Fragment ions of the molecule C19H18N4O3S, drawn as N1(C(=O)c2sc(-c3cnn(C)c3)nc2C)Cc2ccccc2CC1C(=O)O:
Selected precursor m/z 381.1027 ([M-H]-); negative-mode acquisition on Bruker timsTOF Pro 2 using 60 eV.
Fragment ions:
70.9970 <100> 106.0415 <12> 126.0007 <5> 128.0499 <3> 156.0450 <8> 158.0605 <7> 196.0760 <6> 229.0570 <8>
Collision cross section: 200.0
